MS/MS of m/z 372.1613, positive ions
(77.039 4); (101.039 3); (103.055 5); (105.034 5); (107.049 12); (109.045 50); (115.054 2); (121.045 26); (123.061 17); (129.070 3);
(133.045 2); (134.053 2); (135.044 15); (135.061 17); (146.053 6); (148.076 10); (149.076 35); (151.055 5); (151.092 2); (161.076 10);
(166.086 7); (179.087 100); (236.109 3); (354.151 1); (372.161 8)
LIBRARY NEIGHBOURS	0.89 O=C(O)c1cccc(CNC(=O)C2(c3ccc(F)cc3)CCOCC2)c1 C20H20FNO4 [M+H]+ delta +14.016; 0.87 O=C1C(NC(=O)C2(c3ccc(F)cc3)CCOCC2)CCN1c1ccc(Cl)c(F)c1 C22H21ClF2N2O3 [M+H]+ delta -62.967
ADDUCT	[M+H]+
NEUTRAL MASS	371.1533
FORMULA	C21H22FNO4
FRAGMENTS	179.087 C11H12FO+, 149.076 C10H10F+, 123.061 C8H8F+, 121.045 C8H6F+, 109.045 C7H6F+
SMILES	c1(C2(C(=O)N(C)Cc3ccc(C(=O)O)cc3)CCOCC2)ccc(F)cc1
NAME	4-({1-[4-(4-fluorophenyl)oxan-4-yl]-N-methylformamido}methyl)benzoic acid
INSTRUMENT	Bruker timsTOF Pro 2
COLLISION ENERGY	stepped 20/40/60 eV
CCS	186.2
